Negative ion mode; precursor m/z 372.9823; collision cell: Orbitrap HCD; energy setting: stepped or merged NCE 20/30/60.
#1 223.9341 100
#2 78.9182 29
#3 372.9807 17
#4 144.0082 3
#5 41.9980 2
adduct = [M-H]-
neutral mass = 373.9902
formula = C16H11BrN2O4
fragments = 223.9341 C8H3BrNO2-; 78.9182 Br-
diagnostic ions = 78.9182 = bromide; 41.9980 = cyanate
class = Organoheterocyclic compounds > Isoindoles and derivatives > Isoindolines
smiles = COc1cccc(C(=O)NN2C(=O)c3ccc(Br)cc3C2=O)c1
